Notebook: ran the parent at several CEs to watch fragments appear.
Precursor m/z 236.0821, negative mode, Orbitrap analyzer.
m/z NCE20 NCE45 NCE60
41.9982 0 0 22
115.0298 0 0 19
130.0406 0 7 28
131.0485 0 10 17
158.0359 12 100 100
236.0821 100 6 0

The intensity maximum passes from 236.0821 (C14H10N3O-) at low energy to 158.0359 (C8H4N3O-) at high energy.
Q: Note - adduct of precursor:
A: [M-H]-
Q: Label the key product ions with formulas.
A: 158.0359 C8H4N3O-; 131.0485 C7H5N3-; 130.0406 C7H4N3-; 115.0298 C7H3N2-; 41.9982 CNO-
Q: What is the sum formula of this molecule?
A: C14H11N3O
Q: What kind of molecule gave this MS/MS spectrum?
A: Organoheterocyclic compounds / Pyrrolopyridines
Q: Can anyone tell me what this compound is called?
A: OAC1
Q: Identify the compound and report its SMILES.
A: O=C(Nc1cc2cc[nH]c2cn1)c1ccccc1
